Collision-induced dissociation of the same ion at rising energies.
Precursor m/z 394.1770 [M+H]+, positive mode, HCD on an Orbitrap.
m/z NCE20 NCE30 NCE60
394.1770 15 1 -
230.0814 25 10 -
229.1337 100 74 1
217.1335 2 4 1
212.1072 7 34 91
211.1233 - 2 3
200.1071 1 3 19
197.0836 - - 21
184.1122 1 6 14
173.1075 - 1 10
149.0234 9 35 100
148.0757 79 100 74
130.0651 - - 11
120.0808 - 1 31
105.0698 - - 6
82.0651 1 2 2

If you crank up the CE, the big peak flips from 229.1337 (C14H17N2O+) to 149.0234 (C8H5O3+).
1. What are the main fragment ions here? 230.0814 C13H12NO3+; 229.1337 C14H17N2O+; 212.1072 C14H14NO+; 200.1071 C13H14NO+; 197.0836 C13H11NO+; 184.1122 C13H14N+; 149.0234 C8H5O3+; 148.0757 C9H10NO+
2. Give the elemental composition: C22H23N3O4
3. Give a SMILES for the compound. O1COc2cc(C(=O)N3CCC4(CC3)NC(=O)c3cc(C)ccc3N4C)ccc21
